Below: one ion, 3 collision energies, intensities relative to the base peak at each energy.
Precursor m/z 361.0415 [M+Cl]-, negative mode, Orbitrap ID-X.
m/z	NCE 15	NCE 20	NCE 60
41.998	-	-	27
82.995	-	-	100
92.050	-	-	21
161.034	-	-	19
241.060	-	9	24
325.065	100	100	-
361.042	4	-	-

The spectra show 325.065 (C17H13N2O3S-) as the strongest signal at low energy, with 82.995 (C4H3S-) taking its place at high energy.
1. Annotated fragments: 325.065 C17H13N2O3S-, 82.995 C4H3S-, 41.998 CNO-
2. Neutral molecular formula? C17H14N2O3S
3. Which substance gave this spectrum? N-(3-{[(2-furylmethyl)amino]carbonyl}phenyl)-2-thiophenecarboxamide
4. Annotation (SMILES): O=C(NCc1ccco1)c1cccc(NC(=O)c2cccs2)c1
